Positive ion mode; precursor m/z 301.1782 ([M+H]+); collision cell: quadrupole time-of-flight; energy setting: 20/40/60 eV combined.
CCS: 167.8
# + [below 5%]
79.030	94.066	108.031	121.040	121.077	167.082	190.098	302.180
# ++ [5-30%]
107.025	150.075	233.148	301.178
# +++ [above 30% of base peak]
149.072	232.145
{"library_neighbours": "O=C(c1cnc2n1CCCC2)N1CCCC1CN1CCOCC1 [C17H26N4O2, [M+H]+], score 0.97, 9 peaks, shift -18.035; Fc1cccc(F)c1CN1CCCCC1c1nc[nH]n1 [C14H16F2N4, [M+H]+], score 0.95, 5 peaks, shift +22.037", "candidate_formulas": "C14H24F4O2 (-1.1 ppm), C13H25N4O2P (-2.0 ppm), C15H20N6O (+3.5 ppm); 21 CHNOPSFCl formulas within 10 ppm", "formula": "C15H20N6O", "precursor_ion": "C15H21N6O+", "fragments": "232.145 C13H18N3O+, 149.072 C8H9N2O+, 107.025 C5H3N2O+", "smiles": "O=C(c1cn2c(n1)CCCC2)N1CCCC1Cn1ccnn1"}
